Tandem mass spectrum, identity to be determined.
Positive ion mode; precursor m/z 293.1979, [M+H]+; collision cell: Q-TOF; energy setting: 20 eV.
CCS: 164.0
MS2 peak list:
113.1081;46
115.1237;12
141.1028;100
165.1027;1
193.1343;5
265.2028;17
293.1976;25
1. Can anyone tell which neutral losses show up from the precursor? CO (carbon monoxide) to 265.2028
2. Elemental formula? C15H24N4O2
3. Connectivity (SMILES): CCC1C(=O)NCCN1CC1CCOC1c1ccnn1C
